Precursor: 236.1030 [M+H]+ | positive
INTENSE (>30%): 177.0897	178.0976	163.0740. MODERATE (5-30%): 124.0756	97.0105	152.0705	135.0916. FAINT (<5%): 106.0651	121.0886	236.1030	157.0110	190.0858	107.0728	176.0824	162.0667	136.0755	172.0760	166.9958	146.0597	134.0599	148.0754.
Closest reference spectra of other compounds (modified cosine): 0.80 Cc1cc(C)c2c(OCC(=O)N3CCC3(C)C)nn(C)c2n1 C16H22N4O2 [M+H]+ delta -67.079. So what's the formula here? C11H13N3O3. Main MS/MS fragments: 178.0976 C9H12N3O+, 177.0897 C9H11N3O+, 163.0740 C8H9N3O+. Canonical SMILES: Cc1cc(C)c2c(OCC(=O)O)nn(C)c2n1. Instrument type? Orbitrap ID-X. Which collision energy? NCE 45%.
